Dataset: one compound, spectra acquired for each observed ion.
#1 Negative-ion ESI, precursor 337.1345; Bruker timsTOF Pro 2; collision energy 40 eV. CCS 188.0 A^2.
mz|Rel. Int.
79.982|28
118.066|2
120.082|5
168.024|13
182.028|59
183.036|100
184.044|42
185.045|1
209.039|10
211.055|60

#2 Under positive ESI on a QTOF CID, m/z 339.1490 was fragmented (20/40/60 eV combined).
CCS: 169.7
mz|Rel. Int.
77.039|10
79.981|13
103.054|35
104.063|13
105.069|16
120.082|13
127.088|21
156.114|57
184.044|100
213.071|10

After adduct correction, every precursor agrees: 338.1418 from 337.1345 as [M-H]-, 338.1417 from 339.1490 as [M+H]+.
- Predicted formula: C15H22N4O3S
- Which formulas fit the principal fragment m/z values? from the [M+H]+ precursor, 184.044 C8H10NO2S+, 156.114 C7H14N3O+, 127.088 C6H11N2O+, 105.069 C8H9+, 103.054 C8H7+
- Which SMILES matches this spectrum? CC(NCc1nc(C(C)(C)C)no1)c1cccc(S(N)(=O)=O)c1
